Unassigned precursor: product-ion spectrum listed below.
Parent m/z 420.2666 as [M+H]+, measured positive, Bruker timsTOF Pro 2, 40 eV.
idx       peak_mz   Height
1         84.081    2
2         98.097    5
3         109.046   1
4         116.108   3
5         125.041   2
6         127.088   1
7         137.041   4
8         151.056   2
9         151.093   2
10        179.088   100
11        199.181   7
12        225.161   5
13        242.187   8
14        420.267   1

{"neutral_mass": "419.2584", "precursor_ion": "C23H35FN3O3+", "fragments": "242.187 C12H24N3O2+; 199.181 C11H23N2O+; 179.088 C11H12FO+", "formula": "C23H34FN3O3", "rdbe": "8", "groups": "tertiary amine; urea; benzene ring; piperidine; pyrrolidine; aryl fluoride", "smiles": "CC1(C)CC(NC(=O)N2CCC(OCCN3CCCC3)CC2)c2ccc(F)cc2O1"}
